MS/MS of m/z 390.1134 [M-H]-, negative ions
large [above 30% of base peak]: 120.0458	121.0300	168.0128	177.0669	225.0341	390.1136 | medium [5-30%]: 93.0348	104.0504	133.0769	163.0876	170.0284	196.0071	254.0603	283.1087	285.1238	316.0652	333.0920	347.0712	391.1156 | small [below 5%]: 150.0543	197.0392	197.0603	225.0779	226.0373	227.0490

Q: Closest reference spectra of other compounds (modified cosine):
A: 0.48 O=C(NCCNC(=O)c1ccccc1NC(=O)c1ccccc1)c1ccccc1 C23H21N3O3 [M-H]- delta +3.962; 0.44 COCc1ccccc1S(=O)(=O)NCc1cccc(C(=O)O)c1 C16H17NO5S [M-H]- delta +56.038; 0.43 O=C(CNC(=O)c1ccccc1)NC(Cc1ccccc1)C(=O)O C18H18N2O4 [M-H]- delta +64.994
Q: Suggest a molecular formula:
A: C18H21N3O5S
Q: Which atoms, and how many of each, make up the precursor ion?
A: C18H20N3O5S-
Q: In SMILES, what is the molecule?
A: CNS(=O)(=O)c1ccc(CNC(=O)N(C)Cc2ccc3c(c2)OCO3)cc1
Q: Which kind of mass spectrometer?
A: Bruker timsTOF Pro 2
Q: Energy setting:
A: 20/40/60 eV combined
Q: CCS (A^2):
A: 186.0
